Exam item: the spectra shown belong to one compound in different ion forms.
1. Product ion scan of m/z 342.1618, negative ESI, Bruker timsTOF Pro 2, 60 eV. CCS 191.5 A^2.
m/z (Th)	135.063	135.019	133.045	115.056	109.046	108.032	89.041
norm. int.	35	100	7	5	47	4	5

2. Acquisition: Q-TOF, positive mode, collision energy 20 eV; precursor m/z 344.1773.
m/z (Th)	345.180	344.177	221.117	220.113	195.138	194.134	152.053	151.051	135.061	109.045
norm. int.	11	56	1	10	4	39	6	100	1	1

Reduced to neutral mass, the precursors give 343.1691 from 342.1618 as [M-H]-, 343.1700 from 344.1773 as [M+H]+.
FORMULA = C19H22FN3O2
FRAGMENTS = from the [M+H]+ precursor, 220.113 C13H15FNO+; 194.134 C12H17FN+; 151.051 C7H7N2O2+
SMILES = COc1ncccc1NC(=O)N1CCC(Cc2cccc(F)c2)CC1
NAME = 4-[(3-fluorophenyl)methyl]-N-(2-methoxypyridin-3-yl)piperidine-1-carboxamide
